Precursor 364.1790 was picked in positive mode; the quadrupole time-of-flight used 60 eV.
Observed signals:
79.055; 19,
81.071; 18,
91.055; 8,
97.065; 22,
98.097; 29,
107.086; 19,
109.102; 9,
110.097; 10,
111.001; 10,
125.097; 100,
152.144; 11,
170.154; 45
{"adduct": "[M+H]+", "candidate_formulas": "C12H26ClN9S (-0.9 ppm), C19H26ClN3O2 (+1.0 ppm), C14H27Cl2N7 (+3.4 ppm), C15H21F4N5O (+9.6 ppm); 55 CHNOPSFCl formulas within 10 ppm", "formula": "C19H26ClN3O2", "fragments": "170.154 C10H20NO+; 125.097 C8H13O+; 98.097 C6H12N+", "groups": "alcohol; tertiary amine; benzene ring; piperidine; aryl chloride", "smiles": "CC(C)C1(CO)CCCN(CCc2nc(-c3cccc(Cl)c3)no2)C1"}
